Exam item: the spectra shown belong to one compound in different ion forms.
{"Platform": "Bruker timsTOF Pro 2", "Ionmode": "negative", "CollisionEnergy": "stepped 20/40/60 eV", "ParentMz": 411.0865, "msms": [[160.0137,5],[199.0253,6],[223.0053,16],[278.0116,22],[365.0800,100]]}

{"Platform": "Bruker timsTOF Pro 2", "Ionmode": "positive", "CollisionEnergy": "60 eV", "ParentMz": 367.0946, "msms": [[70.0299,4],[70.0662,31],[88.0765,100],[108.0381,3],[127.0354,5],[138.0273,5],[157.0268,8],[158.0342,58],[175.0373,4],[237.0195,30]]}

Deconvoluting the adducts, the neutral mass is 366.0883 from 411.0865 as [M+HCOO]-, 366.0873 from 367.0946 as [M+H]+.
Q: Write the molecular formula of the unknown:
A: C14H17F3N2O4S
Q: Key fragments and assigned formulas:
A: from the [M+HCOO]- precursor, 365.0800 C14H16F3N2O4S-
Q: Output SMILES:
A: CS(=O)(=O)c1cc(CNC(=O)N2CCOCC2)cc(C(F)(F)F)c1
